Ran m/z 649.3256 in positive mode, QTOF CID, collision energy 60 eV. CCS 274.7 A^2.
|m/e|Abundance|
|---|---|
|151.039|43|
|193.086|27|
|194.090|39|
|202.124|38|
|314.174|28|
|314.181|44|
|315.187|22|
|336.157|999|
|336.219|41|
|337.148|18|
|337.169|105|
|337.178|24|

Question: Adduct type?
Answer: [2M+Na]+
Question: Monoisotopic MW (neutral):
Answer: 313.1678
Question: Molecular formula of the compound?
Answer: C19H23NO3
Question: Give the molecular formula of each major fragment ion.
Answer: 336.157 C19H23NNaO3+; 151.039 C8H7O3+
Question: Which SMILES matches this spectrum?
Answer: CCCOc1ccc(C(=O)Nc2ccc(C)cc2C)cc1OC
